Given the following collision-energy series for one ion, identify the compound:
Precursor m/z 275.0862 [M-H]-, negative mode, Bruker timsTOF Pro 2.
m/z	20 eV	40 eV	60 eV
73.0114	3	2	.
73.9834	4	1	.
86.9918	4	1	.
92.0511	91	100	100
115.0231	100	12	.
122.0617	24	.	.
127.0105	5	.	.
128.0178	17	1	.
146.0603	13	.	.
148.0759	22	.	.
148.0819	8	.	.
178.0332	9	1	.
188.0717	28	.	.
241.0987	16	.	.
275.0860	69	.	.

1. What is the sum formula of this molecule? C14H16N2O2S
2. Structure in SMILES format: Cc1cc(CSC(C)C(=O)Nc2ccccc2)on1
3. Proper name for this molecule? 2-{[(3-methyl-1,2-oxazol-5-yl)methyl]sulfanyl}-N-phenylpropanamide
